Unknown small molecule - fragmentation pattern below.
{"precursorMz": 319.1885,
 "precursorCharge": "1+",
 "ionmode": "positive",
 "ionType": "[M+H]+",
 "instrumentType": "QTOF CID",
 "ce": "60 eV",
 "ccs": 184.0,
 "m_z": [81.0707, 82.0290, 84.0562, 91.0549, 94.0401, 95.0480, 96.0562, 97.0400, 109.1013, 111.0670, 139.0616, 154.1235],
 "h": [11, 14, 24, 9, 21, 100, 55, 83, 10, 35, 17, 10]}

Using [M+H]+, the arithmetic 319.1885 - 1.0073 gives 318.1812 Da for M.
25 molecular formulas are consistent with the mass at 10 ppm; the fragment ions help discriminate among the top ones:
C12H23FN6O3 -1.1 ppm, 100%
C15H22N6O2 +2.5 ppm, 100%
C13H27N4O3P -2.7 ppm, 100%
C14H26N2O6 +6.7 ppm, 98%
C12H26N6O2S -8.1 ppm, 100%
Result: C15H22N6O2 (+2.5 ppm, RDBE 8). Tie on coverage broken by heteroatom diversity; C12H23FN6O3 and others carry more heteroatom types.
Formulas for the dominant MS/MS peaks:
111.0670 C4H7N4+, loss of C11H16N2O2
97.0400 C4H5N2O+, loss of C11H18N4O
95.0480 C6H7O+, loss of C9H16N6O
94.0401 C4H4N3+, loss of C11H19N3O2
84.0562 C3H6N3+, loss of C12H17N3O2
Conclusion: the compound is Cc1nc(Cn2cc(C(=O)NCC3(C)CCCCC3)nn2)no1, formula C15H22N6O2.
